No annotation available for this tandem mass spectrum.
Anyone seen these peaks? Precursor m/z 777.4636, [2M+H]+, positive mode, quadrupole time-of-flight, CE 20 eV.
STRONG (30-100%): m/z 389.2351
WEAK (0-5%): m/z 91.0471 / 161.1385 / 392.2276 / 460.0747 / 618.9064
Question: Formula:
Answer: C24H28N4O
Question: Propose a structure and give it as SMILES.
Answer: CN(C(=O)NCc1ccc(-c2ccccc2C#N)cc1)C1CC2CCC(C1)N2C
Question: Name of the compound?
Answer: 1-({2'-cyano-[1,1'-biphenyl]-4-yl}methyl)-3-methyl-3-{8-methyl-8-azabicyclo[3.2.1]octan-3-yl}urea
